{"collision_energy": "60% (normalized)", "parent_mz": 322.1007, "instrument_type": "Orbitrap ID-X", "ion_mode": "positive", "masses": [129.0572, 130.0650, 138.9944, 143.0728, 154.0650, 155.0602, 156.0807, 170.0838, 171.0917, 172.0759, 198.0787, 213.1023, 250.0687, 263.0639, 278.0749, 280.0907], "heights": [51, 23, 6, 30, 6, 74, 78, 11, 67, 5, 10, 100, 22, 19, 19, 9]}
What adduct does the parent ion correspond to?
[M+H]+
What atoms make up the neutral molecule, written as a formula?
C18H15N3OS
What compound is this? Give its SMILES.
CC(=O)N1N=C(c2cccs2)CC1c1ccc2ncccc2c1
